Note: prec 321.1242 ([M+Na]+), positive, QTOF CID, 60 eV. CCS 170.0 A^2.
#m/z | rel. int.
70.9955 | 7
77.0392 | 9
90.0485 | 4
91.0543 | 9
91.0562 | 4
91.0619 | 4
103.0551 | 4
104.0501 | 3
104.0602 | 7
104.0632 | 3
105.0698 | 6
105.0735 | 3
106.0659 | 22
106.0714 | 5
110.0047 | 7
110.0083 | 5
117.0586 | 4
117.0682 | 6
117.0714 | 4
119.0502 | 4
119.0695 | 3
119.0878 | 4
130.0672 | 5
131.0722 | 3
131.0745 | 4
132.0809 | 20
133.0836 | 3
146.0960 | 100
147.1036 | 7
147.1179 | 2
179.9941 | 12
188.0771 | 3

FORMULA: C14H22N2O3S
SMILES: CCC(Nc1ccc(CS(=O)(=O)C(C)C)cc1)C(N)=O
